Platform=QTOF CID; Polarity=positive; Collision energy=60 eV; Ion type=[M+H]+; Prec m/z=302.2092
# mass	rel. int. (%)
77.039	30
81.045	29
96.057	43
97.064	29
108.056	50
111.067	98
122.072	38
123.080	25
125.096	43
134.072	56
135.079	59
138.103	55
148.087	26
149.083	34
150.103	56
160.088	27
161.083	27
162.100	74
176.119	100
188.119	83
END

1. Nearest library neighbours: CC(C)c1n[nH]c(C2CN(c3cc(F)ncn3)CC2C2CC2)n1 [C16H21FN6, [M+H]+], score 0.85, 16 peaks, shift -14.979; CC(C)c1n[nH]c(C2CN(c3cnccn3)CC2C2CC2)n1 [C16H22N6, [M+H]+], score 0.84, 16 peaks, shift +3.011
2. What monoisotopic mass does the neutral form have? 301.2015
3. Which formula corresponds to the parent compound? C15H23N7
4. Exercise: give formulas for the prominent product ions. 188.119 C11H14N3+, 176.119 C10H14N3+, 150.103 C8H12N3+, 138.103 C7H12N3+, 135.079 C7H9N3+, 134.072 C7H8N3+, 111.067 C4H7N4+, 108.056 C5H6N3+
5. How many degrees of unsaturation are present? 8
6. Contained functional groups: pyrrolidine
7. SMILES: CC(C)c1n[nH]c(C2CN(c3ncnn3C)CC2C2CC2)n1
